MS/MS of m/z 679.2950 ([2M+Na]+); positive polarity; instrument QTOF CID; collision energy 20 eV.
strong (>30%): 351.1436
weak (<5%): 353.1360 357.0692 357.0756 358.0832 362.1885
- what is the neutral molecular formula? C17H20N4O3
- Peak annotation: 351.1436 C17H20N4NaO3+
- How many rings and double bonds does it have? 10
